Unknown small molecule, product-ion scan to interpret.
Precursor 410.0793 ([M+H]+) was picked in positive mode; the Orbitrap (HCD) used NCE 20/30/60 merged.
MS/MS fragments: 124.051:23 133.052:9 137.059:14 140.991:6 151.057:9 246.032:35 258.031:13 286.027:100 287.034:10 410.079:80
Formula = C22H16ClNO5
Smiles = COc1ccc(OCC(=O)Nc2ccc3c(=O)c4cccc(Cl)c4oc3c2)cc1
